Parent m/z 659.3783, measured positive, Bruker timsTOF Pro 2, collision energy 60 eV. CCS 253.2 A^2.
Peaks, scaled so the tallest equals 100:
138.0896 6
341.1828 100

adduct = [2M+Na]+
formula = C18H26N2O3
smiles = COc1ccccc1C1(CNC(=O)NCC2CCCC2O)CC1
